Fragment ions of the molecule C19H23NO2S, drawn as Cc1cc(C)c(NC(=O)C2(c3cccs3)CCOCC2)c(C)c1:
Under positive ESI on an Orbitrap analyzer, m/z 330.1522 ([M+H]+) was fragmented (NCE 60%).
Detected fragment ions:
83.049,17% <C5H7O+>;97.010,41% <C5H5S+>;103.054,6% <C8H7+>;109.010,100% <C6H5S+>;111.026,27% <C6H7S+>;123.026,42% <C7H7S+>;134.096,6% <C9H12N+>;137.042,95% <C8H9S+>;139.021,10% <C7H7OS+>;139.057,7% <C8H11S+>;
149.042,11% <C9H9S+>;167.053,22% <C9H11OS+>
